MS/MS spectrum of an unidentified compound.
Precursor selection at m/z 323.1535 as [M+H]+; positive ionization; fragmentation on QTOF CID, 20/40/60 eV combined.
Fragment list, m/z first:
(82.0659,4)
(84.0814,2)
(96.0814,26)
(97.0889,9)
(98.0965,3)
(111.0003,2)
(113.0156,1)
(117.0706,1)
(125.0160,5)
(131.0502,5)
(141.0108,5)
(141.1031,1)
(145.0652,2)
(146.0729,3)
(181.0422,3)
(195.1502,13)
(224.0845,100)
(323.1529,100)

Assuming [M+H]+, subtracting the adduct gives 323.1535 - 1.0073 = 322.1462 Da for the neutral.
Of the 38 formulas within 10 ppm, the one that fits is C17H23ClN2O2 (+4.4 ppm, RDBE 7).
Top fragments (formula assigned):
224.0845 C12H15ClNO+, loss of C5H9NO
195.1502 C11H19N2O+, loss of C6H5ClO
125.0160 C7H6Cl+, loss of C10H18N2O2; chlorobenzyl
97.0889 C6H11N+, loss of C11H13ClNO2
96.0814 C6H10N+, loss of C11H14ClNO2
Verdict: O=C(CN1CCC(Oc2ccccc2Cl)CC1)NCC1CC1 (formula C17H23ClN2O2).
